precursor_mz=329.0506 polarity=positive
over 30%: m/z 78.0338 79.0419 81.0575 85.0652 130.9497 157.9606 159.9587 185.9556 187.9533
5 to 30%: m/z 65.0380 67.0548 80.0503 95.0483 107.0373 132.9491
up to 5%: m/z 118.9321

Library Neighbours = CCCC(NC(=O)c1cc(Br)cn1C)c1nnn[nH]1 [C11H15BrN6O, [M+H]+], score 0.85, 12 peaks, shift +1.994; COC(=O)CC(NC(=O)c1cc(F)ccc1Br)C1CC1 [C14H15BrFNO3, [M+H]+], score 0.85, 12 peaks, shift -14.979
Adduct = [M+H]+
Formula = C13H17BrN2O3
Name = methyl 3-[(4-bromo-1-methyl-1H-pyrrol-2-yl)formamido]-3-cyclopropylpropanoate
Smiles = COC(=O)CC(NC(=O)c1cc(Br)cn1C)C1CC1
Instrument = Bruker timsTOF Pro 2
Collision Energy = 60 eV
Ccs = 167.4
